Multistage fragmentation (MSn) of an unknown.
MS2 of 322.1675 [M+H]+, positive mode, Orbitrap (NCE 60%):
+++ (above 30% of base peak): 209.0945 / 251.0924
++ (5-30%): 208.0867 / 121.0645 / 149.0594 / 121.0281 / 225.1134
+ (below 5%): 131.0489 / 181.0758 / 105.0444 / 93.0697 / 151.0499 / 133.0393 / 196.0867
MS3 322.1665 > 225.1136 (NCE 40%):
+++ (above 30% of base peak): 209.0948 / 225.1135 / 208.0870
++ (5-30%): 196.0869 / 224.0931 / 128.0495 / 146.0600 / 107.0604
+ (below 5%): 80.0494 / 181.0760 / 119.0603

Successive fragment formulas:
C18H20N5O+ -(C5H7NO)-> C13H13N4+
{"formula": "C18H19N5O", "smiles": "O=C(NCc1ccc(-n2cnc3ccccc32)nc1)NC1CCC1"}
